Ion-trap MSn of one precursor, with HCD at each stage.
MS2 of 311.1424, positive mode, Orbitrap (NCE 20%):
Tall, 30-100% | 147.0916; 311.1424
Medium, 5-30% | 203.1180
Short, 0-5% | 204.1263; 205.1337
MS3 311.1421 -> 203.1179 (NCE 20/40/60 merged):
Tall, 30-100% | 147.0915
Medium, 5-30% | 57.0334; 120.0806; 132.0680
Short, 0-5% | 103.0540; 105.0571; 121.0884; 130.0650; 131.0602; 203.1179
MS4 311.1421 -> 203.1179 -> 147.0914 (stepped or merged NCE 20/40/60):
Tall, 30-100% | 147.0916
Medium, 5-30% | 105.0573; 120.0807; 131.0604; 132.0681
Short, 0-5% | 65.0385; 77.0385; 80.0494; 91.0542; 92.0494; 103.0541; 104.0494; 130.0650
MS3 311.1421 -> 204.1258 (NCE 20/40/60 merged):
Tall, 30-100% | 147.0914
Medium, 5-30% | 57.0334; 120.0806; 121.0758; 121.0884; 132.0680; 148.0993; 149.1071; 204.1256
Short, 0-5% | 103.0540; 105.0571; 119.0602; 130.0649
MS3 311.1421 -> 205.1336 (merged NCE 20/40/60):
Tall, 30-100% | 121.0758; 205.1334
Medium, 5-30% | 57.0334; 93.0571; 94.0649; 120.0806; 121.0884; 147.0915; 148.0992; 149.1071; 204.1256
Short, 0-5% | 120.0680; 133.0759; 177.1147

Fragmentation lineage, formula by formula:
C15H23N2O3S+ -(C3H8O2S)-> C12H15N2O+ -(C3H4O)-> C9H11N2+
C15H23N2O3S+ -(C3H7O2S)-> C12H16N2O+
C15H23N2O3S+ -(C3H6O2S)-> C12H17N2O+
Q: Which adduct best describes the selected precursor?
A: [M+H]+
Q: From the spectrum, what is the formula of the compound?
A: C15H22N2O3S
Q: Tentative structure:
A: CCC(=O)N1CCCc2cc(NS(=O)(=O)C(C)C)ccc21
